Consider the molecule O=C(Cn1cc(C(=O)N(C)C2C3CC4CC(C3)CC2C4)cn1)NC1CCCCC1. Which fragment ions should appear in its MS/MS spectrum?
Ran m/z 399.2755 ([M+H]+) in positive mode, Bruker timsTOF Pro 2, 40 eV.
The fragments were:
399.2758 8 C23H35N4O2+
265.1663 48 C13H21N4O2+
247.1561 29 C13H19N4O+
234.1248 11 C12H16N3O2+
183.0885 67 C7H11N4O2+
165.0780 4 C7H9N4O+
152.0462 5 C6H6N3O2+
138.0672 8 C6H8N3O+
135.1177 100 C10H15+
126.0666 3 C5H8N3O+
107.0865 9 C8H11+
93.0702 9 C7H9+
79.0546 4 C6H7+
Collision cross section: 206.5
